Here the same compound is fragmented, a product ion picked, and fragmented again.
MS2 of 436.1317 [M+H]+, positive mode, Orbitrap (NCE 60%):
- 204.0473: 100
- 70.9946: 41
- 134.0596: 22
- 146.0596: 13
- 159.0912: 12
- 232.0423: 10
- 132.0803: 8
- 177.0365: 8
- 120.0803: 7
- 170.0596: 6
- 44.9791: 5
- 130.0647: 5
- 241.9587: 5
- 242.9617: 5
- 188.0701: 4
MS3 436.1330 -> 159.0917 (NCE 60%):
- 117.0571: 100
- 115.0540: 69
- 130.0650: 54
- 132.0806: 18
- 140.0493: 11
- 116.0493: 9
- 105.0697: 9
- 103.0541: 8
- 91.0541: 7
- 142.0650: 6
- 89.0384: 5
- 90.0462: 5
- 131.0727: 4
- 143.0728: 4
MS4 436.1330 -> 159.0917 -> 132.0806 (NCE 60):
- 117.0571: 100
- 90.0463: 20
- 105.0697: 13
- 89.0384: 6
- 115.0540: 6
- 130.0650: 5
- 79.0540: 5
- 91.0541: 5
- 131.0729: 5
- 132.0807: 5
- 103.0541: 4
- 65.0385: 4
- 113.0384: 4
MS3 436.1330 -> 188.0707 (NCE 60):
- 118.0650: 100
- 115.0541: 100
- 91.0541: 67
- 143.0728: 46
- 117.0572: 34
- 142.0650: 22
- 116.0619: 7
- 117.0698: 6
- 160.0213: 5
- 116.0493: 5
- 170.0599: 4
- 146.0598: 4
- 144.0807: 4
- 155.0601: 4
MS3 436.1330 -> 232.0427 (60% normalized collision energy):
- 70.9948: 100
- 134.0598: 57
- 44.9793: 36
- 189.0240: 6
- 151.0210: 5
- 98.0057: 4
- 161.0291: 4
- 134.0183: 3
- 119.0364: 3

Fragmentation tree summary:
C23H22N3O4S+ -(C13H11NO4S)-> C10H11N2+ -(CHN)-> C9H10N+
C23H22N3O4S+ -(C12H12N2O2S)-> C11H10NO2+
C23H22N3O4S+ -(C11H12N2O2)-> C12H10NO2S+
{"formula": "C23H21N3O4S", "smiles": "COc1ccc(-c2nc(CC(=O)NC(Cc3c[nH]c4ccccc34)C(=O)O)cs2)cc1"}
